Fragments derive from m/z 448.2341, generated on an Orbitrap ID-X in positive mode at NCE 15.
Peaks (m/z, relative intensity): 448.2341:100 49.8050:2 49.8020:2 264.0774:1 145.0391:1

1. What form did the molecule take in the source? [M+H]+
2. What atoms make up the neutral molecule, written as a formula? C25H29N5O3
3. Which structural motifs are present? amide, tertiary amine, benzene ring, piperidine, morpholine, imidazole
4. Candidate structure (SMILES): O=C(Nc1cccc(C(=O)N2CCCC(CN3CCOCC3)C2)c1)c1ccc2nc[nH]c2c1
